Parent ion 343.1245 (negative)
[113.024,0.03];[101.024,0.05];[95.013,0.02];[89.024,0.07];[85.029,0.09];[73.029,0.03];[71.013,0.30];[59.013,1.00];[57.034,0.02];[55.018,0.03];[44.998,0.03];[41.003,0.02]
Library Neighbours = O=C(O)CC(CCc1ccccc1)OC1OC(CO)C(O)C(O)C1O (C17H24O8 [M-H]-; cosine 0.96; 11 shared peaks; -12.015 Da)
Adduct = [M-H]-
Formula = C12H24O11
Fragments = 71.013 C3H3O2-, 59.013 C2H3O2-
Np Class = Carbohydrates / Saccharides / Disaccharides
Smiles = OCC(O)C(O)C(OC1OC(CO)C(O)C(O)C1O)C(O)CO
Instrument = Orbitrap ID-X
Collision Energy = NCE 60
